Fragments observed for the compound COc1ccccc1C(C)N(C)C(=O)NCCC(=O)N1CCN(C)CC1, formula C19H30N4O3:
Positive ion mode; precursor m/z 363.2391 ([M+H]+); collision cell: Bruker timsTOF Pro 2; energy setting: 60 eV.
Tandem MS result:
- large, > 30 %: 79.0553,101.1081,103.0549,105.0706,135.0810
- medium, 5–30 %: 77.0397,120.0577,155.0825,155.1189,167.0821
- small, ≤ 5 %: 91.0549,99.0925,112.0762,127.0873
